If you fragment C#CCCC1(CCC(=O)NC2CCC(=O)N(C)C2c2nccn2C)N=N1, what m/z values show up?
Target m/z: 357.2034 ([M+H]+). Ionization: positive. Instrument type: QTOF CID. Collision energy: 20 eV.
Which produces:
83.061 / 19; 109.077 / 3; 127.087 / 12; 150.097 / 4; 161.072 / 6; 164.119 / 3; 178.098 / 30; 179.082 / 2; 191.130 / 17; 192.114 / 100; 204.078 / 3; 209.141 / 21; 235.120 / 4; 247.145 / 10; 270.161 / 3; 298.156 / 27; 311.188 / 10; 329.198 / 24; 357.203 / 9
